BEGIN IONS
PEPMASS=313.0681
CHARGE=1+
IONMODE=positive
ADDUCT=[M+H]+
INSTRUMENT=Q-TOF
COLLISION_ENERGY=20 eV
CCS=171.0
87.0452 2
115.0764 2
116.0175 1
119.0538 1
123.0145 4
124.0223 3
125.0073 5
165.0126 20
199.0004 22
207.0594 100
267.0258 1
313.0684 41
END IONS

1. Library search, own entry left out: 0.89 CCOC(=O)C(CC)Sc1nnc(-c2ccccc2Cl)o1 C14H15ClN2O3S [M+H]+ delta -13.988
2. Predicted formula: C13H16N2O3S2
3. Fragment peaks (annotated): 199.0004 C7H7N2OS2+; 165.0126 C7H5N2OS+
4. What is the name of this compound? ethyl 2-{[5-(3-methylthiophen-2-yl)-1,3,4-oxadiazol-2-yl]sulfanyl}butanoate
5. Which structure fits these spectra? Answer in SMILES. s1ccc(C)c1-c1nnc(SC(CC)C(=O)OCC)o1
